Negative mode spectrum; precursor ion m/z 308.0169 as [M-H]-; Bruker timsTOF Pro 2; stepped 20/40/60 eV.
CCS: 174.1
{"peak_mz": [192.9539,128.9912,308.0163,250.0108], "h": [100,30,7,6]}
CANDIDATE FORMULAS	C11H13ClFNO4S (+1.3 ppm), C10H16NO4PS2 (-5.4 ppm), C8H17ClFNO4S2 (-9.6 ppm); 75 CHNOPSFCl formulas within 10 ppm
FORMULA	C11H13ClFNO4S
FRAGMENTS	250.0108 C9H10ClFNO2S-, 192.9539 C6H3ClFO2S-, 128.9912 C6H3ClF-
RDBE	5
SMILES	c1(S(=O)(=O)N(CCC)CC(=O)O)ccc(F)c(Cl)c1
NAME	2-(N-propyl-3-chloro-4-fluorobenzenesulfonamido)acetic acid
